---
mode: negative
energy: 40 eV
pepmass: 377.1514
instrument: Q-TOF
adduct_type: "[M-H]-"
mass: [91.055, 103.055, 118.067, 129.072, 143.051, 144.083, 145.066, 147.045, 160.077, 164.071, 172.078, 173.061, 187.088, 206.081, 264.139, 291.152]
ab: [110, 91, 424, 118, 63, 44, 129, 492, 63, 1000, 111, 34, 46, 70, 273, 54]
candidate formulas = C22H22N2O4 (+1.9 ppm), C17H28FO6P (-5.5 ppm), C13H29F2N2O4PS (+8.7 ppm), C19H24ClFN4O (-9.5 ppm); 101 CHNOPSFCl formulas within 10 ppm
formula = C22H22N2O4
fragments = 164.071 C9H10NO2-, 147.045 C9H7O2-, 118.067 C8H8N-
smiles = CC(=O)N1C=Cc2ccccc2C1CC(=O)NC(Cc1ccccc1)C(=O)O
